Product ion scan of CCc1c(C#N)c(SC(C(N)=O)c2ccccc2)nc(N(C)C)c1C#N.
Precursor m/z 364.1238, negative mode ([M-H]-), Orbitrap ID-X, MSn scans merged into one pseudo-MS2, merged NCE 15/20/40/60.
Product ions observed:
strong (>30%): 321.1162 [C18H17N4S-]
medium (5-30%): 41.9982 [CNO-] 149.0063 [C8H5OS-] 214.1092 305.0852 [C17H13N4S-] 306.0930 364.1219 [C19H18N5OS-]
weak (<5%): 65.0142 121.0116 [C7H5S-] 171.0672 [C9H7N4-] 229.0543 [C11H9N4S-] 230.0623
